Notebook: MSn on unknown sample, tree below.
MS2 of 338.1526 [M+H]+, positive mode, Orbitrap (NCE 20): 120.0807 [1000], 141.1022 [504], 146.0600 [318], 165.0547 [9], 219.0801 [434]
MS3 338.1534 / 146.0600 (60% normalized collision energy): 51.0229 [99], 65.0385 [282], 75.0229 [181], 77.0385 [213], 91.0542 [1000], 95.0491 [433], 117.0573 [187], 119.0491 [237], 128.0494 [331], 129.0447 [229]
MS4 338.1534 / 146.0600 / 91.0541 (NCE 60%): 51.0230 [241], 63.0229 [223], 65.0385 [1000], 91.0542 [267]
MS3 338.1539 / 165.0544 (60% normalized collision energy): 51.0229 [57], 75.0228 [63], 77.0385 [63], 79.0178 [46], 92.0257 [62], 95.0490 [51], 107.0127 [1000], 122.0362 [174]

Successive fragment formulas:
C16H24N3O3S+, minus C7H16N2O2S gives C9H8NO+, minus C2HNO gives C7H7+
Anyone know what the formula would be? C16H23N3O3S. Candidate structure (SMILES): c1cccc2c1N(C(=O)N1CCCCC1CNS(C)(=O)=O)CC2.
